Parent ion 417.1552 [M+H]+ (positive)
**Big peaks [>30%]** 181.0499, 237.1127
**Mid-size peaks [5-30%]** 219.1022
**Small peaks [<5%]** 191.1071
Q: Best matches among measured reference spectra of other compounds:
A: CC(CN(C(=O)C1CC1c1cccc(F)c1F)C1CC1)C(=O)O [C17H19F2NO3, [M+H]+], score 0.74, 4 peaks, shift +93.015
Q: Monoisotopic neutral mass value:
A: 416.1471
Q: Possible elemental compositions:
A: C14H30FN4O3PS2 (-0.4 ppm), C18H21ClN8O2 (+0.8 ppm), C18H29ClN4OS2 (+1.9 ppm), C22H24O8 (+1.9 ppm), C16H25N4O7P (+4.4 ppm); 86 CHNOPSFCl formulas within 5 ppm
Q: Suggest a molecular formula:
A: C22H24O8
Q: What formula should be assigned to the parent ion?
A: C22H25O8+
Q: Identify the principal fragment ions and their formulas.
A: 237.1127 C13H17O4+, 219.1022 C13H15O3+, 181.0499 C9H9O4+
Q: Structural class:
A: Organoheterocyclic compounds > Azaphilones
Q: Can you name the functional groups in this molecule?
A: ester; ketone; phenol; alcohol; methoxy; benzene ring
Q: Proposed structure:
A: CC=CC1=CC2=C(CO1)C(=O)C(C)(O)C(OC(=O)c1c(O)cc(OC)c(O)c1C)C2
Q: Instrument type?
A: Orbitrap ID-X
Q: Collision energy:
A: NCE 20
